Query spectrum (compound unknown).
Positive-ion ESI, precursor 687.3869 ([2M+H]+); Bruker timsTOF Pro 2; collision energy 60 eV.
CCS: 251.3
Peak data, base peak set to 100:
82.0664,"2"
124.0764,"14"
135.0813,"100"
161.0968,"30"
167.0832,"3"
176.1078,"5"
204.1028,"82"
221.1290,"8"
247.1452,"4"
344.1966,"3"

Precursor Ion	C38H51N6O6+
Formula	C19H25N3O3
Name	N-[1-(3,5-dimethyl-1,2-oxazol-4-yl)ethyl]-7-methoxy-2,3,4,5-tetrahydro-1H-2-benzazepine-2-carboxamide
Smiles	COc1ccc2c(c1)CCCN(C(=O)NC(C)c1c(C)noc1C)C2
